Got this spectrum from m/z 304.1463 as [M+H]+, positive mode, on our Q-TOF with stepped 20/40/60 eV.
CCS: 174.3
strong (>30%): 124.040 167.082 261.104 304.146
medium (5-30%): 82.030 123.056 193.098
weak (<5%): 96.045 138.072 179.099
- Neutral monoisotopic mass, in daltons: 303.1383
- Molecular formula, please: C16H18FN3O2
- What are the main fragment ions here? 261.104 C14H14FN2O2+, 193.098 C10H13N2O2+, 179.099 C10H12FN2+, 167.082 C8H11N2O2+, 124.040 C6H6NO2+
- Elucidated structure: n1c(C)oc(C)c1C(=O)N1CCN(c2ccc(F)cc2)CC1
